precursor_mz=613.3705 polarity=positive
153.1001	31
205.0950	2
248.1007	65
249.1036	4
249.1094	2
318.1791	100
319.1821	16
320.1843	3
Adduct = [2M+Na]+
Neutral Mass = 295.1896
Formula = C15H25N3O3
Rdbe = 5
Groups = amide
Smiles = CCC(CC)c1cc(C(=O)NCCNC(=O)C(C)C)on1
Instrument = Bruker timsTOF Pro 2
Collision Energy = 60 eV
Ccs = 256.6
